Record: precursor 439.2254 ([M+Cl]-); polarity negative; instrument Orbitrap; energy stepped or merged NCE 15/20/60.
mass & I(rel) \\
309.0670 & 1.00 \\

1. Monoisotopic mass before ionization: 404.2563
2. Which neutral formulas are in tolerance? C22H38F2O2S (-0.1 ppm), C14H34F2N6O5 (+0.3 ppm), C24H36O5 (-0.7 ppm), C21H37FO6 (-3.5 ppm); 18 CHNOPSFCl formulas within 5 ppm
3. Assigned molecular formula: C24H36O5
4. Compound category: Organoheterocyclic compounds > Lactones > Delta valerolactones
5. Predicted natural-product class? Polyketides; Cyclic polyketides; Monacolins and Monacolin derivatives
6. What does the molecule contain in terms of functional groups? ester; lactone; alcohol
7. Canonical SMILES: CCC(C)C(=O)OC1CC(C)C=C2C=CC(C)C(CCC3CC(O)CC(=O)O3)C21
8. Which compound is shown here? lovastatin
9. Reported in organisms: Aspergillus terreus, Monascus ruber, Monascus purpureus, Monascus pilosus and 1 more
